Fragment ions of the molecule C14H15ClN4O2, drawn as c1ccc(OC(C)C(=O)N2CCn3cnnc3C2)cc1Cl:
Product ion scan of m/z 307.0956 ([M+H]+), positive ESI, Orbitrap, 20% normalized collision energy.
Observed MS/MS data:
[307.0956 999] / [180.1006 167] / [125.0820 62] / [123.0665 85]
